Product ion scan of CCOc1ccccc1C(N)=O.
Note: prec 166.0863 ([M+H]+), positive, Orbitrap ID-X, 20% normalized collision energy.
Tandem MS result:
mz = [149.0593, 121.0644, 121.0281, 131.0488, 166.0860, 138.0546, 93.0695, 55.0176]
intensity = [100.0, 79.0, 14.7, 10.4, 4.2, 3.5, 3.3, 2.5]
label = ["C9H9O2+", "C8H9O+", "C7H5O2+", "C9H7O+", "C9H12NO2+", "C7H8NO2+", "C7H9+", ""]
